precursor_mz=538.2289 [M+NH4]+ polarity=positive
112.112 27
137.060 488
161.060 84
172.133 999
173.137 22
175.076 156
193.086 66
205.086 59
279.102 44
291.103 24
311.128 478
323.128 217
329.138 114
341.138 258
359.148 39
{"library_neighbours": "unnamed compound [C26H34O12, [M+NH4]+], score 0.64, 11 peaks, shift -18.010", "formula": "C26H32O11", "class": "Phenylpropanoids and polyketides > 2-arylbenzofuran flavonoids", "np_class": "Shikimates and Phenylpropanoids / Lignans / Neolignans", "name": "Dehydrodiconiferyl alcohol 4-O-beta-D-glucopyranoside", "smiles": "COc1cc(C2Oc3c(OC)cc(C=CCO)cc3C2CO)ccc1OC1OC(CO)C(O)C(O)C1O", "instrument": "Orbitrap ID-X", "collision_energy": "NCE 20"}
